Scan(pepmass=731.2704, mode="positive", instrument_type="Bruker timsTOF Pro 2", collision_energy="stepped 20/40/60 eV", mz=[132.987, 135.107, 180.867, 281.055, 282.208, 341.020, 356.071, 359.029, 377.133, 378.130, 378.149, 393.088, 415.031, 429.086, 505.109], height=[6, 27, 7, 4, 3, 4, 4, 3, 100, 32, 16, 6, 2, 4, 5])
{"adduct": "[2M+Na]+", "neutral_mass": "354.1402", "formula": "C20H22N2O2S", "smiles": "S(=O)(=O)(Cc1cccc(C#N)c1)N1CCc2c(cccc2C(C)C)C1"}
